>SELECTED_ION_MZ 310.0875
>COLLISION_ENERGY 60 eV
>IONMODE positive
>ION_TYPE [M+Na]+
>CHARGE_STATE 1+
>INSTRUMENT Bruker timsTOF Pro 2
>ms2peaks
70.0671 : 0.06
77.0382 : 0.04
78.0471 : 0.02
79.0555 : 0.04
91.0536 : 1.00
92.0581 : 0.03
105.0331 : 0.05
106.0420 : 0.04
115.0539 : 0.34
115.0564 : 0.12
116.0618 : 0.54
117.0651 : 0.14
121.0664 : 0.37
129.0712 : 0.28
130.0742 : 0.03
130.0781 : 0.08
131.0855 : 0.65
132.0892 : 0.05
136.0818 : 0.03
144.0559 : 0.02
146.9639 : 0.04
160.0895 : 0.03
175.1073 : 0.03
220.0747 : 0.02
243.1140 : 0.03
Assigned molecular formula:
C16H17NO2S
Structure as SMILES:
Cc1ccc2c(c1)CCC2NS(=O)(=O)c1ccccc1
